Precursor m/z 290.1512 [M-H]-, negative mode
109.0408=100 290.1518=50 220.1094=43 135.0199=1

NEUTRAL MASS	291.1583
FORMULA	C15H21N3O3
GROUPS	amide, pyridine, piperidine
SMILES	c1cnc(NC(=O)C2CCCCN2C(=O)CCC)c(O)c1
INSTRUMENT	Bruker timsTOF Pro 2
COLLISION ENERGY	stepped 20/40/60 eV
CCS	169.2
